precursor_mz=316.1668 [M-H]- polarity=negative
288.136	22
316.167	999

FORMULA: C17H23N3O3
SMILES: CNC(=O)c1cccc(NC(=O)C2(N3CCOCC3)CCC2)c1
INSTRUMENT: Orbitrap ID-X
COLLISION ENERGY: NCE 20%
